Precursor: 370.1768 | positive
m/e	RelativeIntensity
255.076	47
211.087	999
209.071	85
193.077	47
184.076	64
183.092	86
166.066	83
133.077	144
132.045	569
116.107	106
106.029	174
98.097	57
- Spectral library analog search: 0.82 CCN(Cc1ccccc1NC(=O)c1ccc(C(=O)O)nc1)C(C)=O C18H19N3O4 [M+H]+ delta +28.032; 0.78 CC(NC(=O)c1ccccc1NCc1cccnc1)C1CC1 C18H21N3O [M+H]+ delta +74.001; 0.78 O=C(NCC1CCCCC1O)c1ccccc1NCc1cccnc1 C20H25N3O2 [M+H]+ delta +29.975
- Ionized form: [M+H]+
- Which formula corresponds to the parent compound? C20H23N3O4
- SMILES: CC1CN(Cc2ccccc2NC(=O)c2ccc(C(=O)O)nc2)CC(C)O1
- Instrument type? Bruker timsTOF Pro 2
- Collision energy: 40 eV
- CCS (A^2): 193.6
